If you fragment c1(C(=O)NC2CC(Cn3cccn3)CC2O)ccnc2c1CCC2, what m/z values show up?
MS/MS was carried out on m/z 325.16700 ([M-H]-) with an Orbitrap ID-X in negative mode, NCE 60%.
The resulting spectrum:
Abundant [above 30% of base peak]:
67.03009 [C3H3N2-], 41.99834 [CNO-]
Less abundant [5-30%]:
118.06647 [C8H8N-]
Low abundance [below 5%]:
161.07254 [C9H9N2O-], 132.04588 [C8H6NO-], 116.05083 [C8H6N-], 104.05074 [C7H6N-], 83.05027 [C5H7O-]
